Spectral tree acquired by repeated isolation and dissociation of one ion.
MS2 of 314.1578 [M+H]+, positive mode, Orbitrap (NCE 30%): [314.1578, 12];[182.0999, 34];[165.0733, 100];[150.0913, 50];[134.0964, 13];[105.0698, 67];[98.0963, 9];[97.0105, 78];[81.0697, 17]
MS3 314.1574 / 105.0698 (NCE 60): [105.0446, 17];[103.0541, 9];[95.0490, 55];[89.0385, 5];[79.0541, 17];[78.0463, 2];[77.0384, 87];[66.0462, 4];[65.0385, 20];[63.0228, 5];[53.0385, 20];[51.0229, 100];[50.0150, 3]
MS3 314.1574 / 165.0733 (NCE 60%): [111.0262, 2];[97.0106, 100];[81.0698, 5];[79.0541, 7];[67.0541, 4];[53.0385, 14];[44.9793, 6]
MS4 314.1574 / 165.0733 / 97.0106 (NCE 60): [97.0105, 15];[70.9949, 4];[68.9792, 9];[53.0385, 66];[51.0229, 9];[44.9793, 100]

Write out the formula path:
C19H24NOS+, minus C11H15NOS gives C8H9+
C19H24NOS+, minus C9H11NO gives C10H13S+, minus C5H8 gives C5H5S+
{"formula": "C19H23NOS", "smiles": "Cc1cccc(CC(=O)NCC2(c3ccsc3)CCCC2)c1"}
